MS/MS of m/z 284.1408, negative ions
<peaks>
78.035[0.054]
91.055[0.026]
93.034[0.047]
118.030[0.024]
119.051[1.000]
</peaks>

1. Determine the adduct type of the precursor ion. [M-H]-
2. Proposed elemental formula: C16H19N3O2
3. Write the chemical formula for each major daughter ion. 119.051 C8H7O-, 93.034 C6H5O-, 78.035 C5H4N-
4. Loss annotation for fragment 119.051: C8H11N3O
5. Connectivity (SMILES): CN(C(=O)NCc1cccnc1)C(C)c1cccc(O)c1
6. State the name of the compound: 1-[1-(3-hydroxyphenyl)ethyl]-1-methyl-3-[(pyridin-3-yl)methyl]urea
7. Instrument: Bruker timsTOF Pro 2
8. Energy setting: 60 eV
9. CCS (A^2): 167.1
